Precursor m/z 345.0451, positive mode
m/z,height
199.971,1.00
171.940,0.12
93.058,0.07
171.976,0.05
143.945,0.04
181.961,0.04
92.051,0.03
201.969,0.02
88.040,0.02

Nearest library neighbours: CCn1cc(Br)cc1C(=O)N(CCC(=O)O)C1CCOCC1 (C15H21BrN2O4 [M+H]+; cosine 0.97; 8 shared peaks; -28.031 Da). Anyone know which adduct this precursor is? [M+H]+. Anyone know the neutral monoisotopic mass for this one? 344.0372. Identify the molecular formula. C13H17BrN2O4. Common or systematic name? 2-[4-(4-bromo-1-ethyl-1H-pyrrole-2-carbonyl)morpholin-2-yl]acetic acid. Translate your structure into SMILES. C1C(CC(=O)O)OCCN1C(=O)c1cc(Br)cn1CC. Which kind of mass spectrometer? Bruker timsTOF Pro 2. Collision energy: 40 eV. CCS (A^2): 168.0.
